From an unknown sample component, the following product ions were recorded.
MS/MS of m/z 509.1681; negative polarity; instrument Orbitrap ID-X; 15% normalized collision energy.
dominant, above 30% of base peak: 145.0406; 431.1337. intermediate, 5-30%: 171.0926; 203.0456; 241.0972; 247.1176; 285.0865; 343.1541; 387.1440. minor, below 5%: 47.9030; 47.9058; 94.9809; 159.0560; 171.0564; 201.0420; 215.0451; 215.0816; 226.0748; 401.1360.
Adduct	[M+HCOO]-
Formula	C24H24N4O6
Class	Amino acids, peptides, and analogues
Smiles	COC(=O)C(CC1(O)c2ccccc2N2C(=O)C(C)(C)N(O)C21)n1cnc2ccccc2c1=O
Name	Tryptoquivaline R
